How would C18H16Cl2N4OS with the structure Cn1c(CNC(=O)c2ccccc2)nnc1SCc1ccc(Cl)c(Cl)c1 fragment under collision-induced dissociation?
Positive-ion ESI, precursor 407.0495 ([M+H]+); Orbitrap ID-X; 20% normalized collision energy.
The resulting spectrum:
105.0333 -- 53 "C7H5O+" / 158.9762 -- 32 "C7H5Cl2+" / 285.9969 -- 19 "C11H10Cl2N3S+" / 407.0491 -- 100 "C18H17Cl2N4OS+"
